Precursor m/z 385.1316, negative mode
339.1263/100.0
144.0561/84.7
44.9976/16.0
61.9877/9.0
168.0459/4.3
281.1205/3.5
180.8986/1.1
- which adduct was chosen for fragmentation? [M+HCOO]-
- Elemental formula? C18H17FN4O2
- Fragmentation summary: 339.1263 C18H16FN4O2-, 144.0561 C8H6N3-
- What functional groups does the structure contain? amide; benzene ring; pyridine; pyrazole; aryl fluoride
- Inferred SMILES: c1cc(F)ccc1OCC(=O)NCCn1cc(-c2ccncc2)cn1
- Instrument: Orbitrap ID-X
- Energy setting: NCE 15
